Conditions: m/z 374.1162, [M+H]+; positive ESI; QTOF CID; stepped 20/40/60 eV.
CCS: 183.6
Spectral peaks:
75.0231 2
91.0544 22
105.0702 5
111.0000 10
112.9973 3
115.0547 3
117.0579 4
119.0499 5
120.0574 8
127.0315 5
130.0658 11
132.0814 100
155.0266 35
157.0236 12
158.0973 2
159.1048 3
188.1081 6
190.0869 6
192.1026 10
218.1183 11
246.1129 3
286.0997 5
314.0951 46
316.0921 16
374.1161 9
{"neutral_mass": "373.1081", "precursor_ion": "C20H21ClNO4+", "formula": "C20H20ClNO4", "groups": "ester; amide; methoxy; benzene ring; aryl chloride", "smiles": "COC(=O)C1c2ccccc2CCN1C(=O)C(C)Oc1ccccc1Cl"}
